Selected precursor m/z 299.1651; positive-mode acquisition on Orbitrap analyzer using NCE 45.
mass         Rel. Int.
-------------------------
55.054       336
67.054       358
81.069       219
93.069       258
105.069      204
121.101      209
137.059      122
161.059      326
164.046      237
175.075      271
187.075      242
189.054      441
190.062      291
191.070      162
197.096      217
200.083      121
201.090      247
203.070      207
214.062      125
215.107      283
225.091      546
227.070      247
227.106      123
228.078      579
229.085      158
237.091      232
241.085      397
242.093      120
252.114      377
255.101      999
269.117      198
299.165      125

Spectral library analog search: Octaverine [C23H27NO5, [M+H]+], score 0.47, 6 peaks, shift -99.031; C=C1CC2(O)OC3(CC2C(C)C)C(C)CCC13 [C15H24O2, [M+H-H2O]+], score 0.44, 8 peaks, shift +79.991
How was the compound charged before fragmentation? [M+H-H2O]+
Neutral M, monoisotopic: 316.1675
Formula: C19H24O4
Assigned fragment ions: 255.101 C16H15O3+, 228.078 C14H12O3+, 225.091 C15H13O2+
What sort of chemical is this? Organic oxygen compounds > Organooxygen compounds > Carbonyl compounds
From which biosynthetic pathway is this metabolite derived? Polyketides > Aromatic polyketides
State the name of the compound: 6-[(3E,5E,7S)-5,7-dimethyl-2-oxonona-3,5-dienyl]-2,4-dihydroxy-3-methylbenzaldehyde
Structure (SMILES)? CCC(C)C=C(C)C=CC(=O)Cc1cc(O)c(C)c(O)c1C=O
Organism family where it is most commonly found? Trichocomaceae
